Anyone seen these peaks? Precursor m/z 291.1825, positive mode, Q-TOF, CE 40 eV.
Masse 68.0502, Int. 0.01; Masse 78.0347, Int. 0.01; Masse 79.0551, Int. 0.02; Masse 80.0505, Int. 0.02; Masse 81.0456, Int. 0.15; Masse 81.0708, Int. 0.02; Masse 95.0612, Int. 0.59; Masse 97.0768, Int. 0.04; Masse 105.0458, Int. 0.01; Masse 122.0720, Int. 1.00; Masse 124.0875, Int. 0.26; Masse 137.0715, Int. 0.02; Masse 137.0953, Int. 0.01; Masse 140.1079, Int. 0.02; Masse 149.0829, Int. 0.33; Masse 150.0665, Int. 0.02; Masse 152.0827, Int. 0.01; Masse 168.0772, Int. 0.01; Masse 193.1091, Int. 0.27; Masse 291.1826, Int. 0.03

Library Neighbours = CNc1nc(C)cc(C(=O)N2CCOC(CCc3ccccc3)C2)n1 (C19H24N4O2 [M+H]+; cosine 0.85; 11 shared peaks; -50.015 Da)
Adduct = [M+H]+
Formula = C15H22N4O2
Smiles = CNc1nc(C)cc(C(=O)N2CCOC3CCCCC32)n1
